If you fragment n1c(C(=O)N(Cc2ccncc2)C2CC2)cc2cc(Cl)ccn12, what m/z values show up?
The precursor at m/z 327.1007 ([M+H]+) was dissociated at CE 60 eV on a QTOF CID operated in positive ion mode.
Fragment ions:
big peaks: m/z 93.058 [C6H7N+],106.066,123.996,151.006 [C7H4ClN2+]
mid-size peaks: m/z 79.042 [C5H5N+],80.050 [C5H6N+],92.051 [C6H6N+],107.064,116.037 [C7H4N2+],119.062,120.082,130.066 [C9H8N+],132.081 [C9H10N+],133.077,147.092 [C9H11N2+],179.002 [C8H4ClN2O+]
CCS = 183.1
